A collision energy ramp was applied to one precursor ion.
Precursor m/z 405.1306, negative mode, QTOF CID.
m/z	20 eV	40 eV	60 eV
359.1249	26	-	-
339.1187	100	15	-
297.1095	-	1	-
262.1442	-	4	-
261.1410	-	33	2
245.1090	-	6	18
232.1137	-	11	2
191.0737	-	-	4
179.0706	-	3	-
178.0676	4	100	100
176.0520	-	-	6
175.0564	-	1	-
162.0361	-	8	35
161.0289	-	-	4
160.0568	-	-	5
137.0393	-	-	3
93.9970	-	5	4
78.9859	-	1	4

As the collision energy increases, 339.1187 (C16H20FN2O3S-) gives way to 178.0676 (C10H9FNO-) as the dominant ion.
ADDUCT	[M+HCOO]-
FORMULA	C16H22F2N2O3S
SMILES	CC(CC(=O)NC1CCCN(S(C)(=O)=O)C1)c1ccc(F)cc1F
